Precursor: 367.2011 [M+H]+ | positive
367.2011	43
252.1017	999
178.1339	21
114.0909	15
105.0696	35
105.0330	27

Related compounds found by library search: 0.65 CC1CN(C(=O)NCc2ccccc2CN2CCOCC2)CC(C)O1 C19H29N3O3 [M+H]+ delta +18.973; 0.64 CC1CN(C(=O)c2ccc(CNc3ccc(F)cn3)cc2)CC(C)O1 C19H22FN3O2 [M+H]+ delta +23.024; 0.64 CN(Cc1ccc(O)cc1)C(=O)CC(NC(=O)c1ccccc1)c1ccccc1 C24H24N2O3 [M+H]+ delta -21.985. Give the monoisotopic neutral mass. 366.1943. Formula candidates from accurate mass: C14H30N4O5S (+0.4 ppm), C22H26N2O3 (-1.4 ppm), C17H26F4N2O2 (+2.1 ppm), C16H32Cl2N4O (-4.1 ppm); 25 CHNOPSFCl formulas within 5 ppm. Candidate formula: C22H26N2O3. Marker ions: 105.0330 = benzoyl. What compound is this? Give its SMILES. COCC1CCN(C(=O)c2ccc(C(=O)NCc3cccc(C)c3)cc2)C1. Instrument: Orbitrap ID-X. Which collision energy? 30% (normalized).
